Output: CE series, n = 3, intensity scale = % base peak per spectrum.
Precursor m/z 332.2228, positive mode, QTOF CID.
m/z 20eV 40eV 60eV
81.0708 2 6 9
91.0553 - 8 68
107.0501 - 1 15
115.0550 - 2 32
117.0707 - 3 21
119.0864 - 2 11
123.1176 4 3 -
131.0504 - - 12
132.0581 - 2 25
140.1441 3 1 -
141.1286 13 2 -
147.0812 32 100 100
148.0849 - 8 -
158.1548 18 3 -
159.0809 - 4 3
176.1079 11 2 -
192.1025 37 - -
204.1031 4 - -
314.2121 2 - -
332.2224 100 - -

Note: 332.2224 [C20H30NO3+] is the top peak at low CE, replaced by 147.0812 [C10H11O+] once the energy is high.
Adduct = [M+H]+
Fragments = 192.1025 C11H14NO2+, 176.1079 C11H14NO+, 158.1548 C9H20NO+, 147.0812 C10H11O+, 141.1286 C9H17O+, 132.0581 C9H8O+, 131.0504 C9H7O+, 119.0864 C9H11+
Formula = C20H29NO3
Smiles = COc1ccc2c(c1)C(C(=O)NCC1CCCOC1C(C)C)CC2
